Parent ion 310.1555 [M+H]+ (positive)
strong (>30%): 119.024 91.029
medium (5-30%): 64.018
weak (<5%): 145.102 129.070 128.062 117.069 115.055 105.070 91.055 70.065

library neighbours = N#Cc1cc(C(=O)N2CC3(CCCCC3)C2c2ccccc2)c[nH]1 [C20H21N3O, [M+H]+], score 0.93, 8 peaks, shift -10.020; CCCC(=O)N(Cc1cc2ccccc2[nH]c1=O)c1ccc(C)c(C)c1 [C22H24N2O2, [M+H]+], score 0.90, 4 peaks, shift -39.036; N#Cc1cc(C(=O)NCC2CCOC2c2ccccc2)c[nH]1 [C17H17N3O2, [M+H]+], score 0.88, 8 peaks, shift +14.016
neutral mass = 309.1477
candidate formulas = C18H19N3O2 (+1.6 ppm), C8H17F2N9O2 (+2.9 ppm), C15H23ClF3N (+3.6 ppm), C13H25FNO4P (-7.4 ppm), C11H24N3O5P (+9.3 ppm); 26 CHNOPSFCl formulas within 10 ppm
formula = C18H19N3O2
fragments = 119.024 C6H3N2O+, 117.069 C9H9+, 91.055 C7H7+, 91.029 C5H3N2+, 64.018 C4H2N+
diagnostic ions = 91.055 = benzyl/tropylium
smiles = N#Cc1cc(C(=O)N2CCC(c3ccccc3)C(CO)C2)c[nH]1
instrument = Bruker timsTOF Pro 2
collision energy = 60 eV
ccs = 178.0
